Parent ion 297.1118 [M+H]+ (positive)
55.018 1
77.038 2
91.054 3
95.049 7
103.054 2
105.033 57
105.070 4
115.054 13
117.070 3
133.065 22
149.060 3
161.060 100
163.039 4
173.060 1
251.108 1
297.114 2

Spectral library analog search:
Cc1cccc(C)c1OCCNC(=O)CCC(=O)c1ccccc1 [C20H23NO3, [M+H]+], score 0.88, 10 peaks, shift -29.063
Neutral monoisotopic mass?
296.1049
Give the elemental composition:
C18H16O4
MS2 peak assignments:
161.060 C10H9O2+, 133.065 C9H9O+, 105.033 C7H5O+
Indicative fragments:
105.033 = benzoyl
SMILES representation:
O=C(CCC(=O)c1ccc2c(c1)OCCO2)c1ccccc1
Best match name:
Dalosirvat
MS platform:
Orbitrap ID-X
Which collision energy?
stepped or merged NCE 20/30/60
